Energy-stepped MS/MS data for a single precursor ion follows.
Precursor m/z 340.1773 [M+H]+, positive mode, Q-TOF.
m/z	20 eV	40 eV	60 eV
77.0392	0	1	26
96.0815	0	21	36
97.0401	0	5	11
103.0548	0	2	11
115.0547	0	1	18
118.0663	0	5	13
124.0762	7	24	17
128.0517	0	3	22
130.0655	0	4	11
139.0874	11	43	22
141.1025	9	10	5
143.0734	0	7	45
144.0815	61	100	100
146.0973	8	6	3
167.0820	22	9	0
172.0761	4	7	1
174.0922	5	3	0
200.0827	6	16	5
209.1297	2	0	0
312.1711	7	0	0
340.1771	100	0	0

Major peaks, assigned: 200.0827 C11H10N3O+; 167.0820 C8H11N2O2+; 139.0874 C7H11N2O+; 124.0762 C7H10NO+; 118.0663 C8H8N+; 97.0401 C4H5N2O+; 96.0815 C6H10N+; 77.0392 C6H5+
Elemental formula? C18H21N5O2
Which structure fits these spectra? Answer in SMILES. Cc1c(CC(=O)N2CCCC3C(=O)NCC32)nnn1-c1ccccc1
